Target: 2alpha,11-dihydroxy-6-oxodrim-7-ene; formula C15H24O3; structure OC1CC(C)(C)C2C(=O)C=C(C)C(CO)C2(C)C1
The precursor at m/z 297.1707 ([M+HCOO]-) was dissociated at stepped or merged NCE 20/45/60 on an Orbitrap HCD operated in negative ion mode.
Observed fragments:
44.9980 (6) / 188.1203 (14) C13H16O- / 203.1435 (44) C14H19O- / 205.1229 (3) C13H17O2- / 220.1098 (6) C13H16O3- / 221.1540 (19) C14H21O2- / 297.1690 (100).
